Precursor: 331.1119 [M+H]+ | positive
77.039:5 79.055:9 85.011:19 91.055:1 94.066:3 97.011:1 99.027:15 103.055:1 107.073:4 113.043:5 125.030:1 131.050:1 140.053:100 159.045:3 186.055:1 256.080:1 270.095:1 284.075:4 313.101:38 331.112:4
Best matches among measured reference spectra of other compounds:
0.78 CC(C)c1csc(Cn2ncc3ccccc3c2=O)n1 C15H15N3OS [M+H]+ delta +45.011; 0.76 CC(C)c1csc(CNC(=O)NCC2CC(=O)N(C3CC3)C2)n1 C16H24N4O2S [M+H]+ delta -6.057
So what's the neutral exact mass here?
330.1038
Assigned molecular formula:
C17H18N2O3S
Diagnostic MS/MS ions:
77.039 = phenyl
Q: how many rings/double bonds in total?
10
Does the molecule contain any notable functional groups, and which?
amide; alcohol; benzene ring; furan; thiazole
Connectivity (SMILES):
CC(C)c1csc(CNC(=O)c2oc3ccccc3c2CO)n1
Known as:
3-(hydroxymethyl)-N-{[4-(propan-2-yl)-1,3-thiazol-2-yl]methyl}-1-benzofuran-2-carboxamide
MS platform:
Bruker timsTOF Pro 2
Collision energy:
stepped 20/40/60 eV
Collision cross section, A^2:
180.5
